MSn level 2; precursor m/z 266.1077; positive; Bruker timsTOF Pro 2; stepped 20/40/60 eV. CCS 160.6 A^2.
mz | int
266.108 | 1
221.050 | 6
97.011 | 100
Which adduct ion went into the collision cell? [M+H]+. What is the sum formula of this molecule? C11H15N5OS. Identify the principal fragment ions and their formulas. 221.050 C9H9N4OS+, 97.011 C5H5S+. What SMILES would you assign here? CN(C)C(=O)NCc1cn(Cc2cccs2)nn1.
